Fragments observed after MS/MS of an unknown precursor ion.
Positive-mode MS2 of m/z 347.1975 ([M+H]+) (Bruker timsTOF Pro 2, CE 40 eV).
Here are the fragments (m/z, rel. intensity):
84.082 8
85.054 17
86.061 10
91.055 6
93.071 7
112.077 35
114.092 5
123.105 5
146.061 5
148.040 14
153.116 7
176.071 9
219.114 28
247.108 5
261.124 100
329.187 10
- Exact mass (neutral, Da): 346.1893
- What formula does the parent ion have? C19H27N2O4+
- m/z 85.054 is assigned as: C4H7NO+
- Which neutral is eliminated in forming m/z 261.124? C5H10O
- So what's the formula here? C19H26N2O4
- Structure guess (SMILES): COc1cc(C#N)ccc1OCCN1CCOCC1C1CCCC1O
